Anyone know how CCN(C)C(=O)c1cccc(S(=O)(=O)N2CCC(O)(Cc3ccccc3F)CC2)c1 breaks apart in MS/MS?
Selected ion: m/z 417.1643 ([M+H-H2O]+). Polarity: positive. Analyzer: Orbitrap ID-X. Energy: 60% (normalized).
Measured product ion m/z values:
Ion m/z	I
86.0597	27
105.0333	42
105.0696	57
109.0446	41
147.0677	52
162.0913	100
163.0992	49
176.0873	23
